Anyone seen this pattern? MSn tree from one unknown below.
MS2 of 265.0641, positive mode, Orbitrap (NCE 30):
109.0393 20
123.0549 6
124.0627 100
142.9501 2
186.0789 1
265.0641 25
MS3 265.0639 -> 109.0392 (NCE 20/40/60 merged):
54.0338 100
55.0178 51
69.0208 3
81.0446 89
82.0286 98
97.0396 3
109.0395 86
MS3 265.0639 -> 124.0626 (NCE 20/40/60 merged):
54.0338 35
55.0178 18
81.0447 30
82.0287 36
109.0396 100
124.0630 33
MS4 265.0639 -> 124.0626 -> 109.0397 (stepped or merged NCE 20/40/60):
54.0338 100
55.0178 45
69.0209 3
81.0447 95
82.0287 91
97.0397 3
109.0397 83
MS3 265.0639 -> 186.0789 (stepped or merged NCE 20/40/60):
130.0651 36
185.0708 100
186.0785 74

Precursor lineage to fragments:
C12H13N2O3S+ -(C7H8O2S)-> C5H5N2O+
C12H13N2O3S+ -(C6H5O2S)-> C6H8N2O+ -(CH3)-> C5H5N2O+
Adduct: [M+H]+
Formula: C12H12N2O3S
Smiles: COc1ccc(NS(=O)(=O)c2ccccc2)cn1
